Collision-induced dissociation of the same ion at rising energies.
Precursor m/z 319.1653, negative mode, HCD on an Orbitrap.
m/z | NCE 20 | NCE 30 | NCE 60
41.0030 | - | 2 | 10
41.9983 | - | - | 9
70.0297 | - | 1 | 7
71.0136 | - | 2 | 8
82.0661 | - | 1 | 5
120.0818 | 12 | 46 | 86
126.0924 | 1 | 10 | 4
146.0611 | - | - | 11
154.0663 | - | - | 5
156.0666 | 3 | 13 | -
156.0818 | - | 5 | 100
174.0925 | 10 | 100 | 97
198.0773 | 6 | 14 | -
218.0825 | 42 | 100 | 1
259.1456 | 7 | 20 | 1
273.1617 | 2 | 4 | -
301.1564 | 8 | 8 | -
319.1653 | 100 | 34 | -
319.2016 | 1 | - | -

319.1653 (C17H23N2O4-) is most intense at low collision energy but is overtaken by 156.0818 (C11H10N-) at high collision energy.
- Ion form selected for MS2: [M-H]-
- Proposed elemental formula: C17H24N2O4
- SMILES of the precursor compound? CCc1ccccc1NC(=O)CC(NCC1CCCO1)C(=O)O
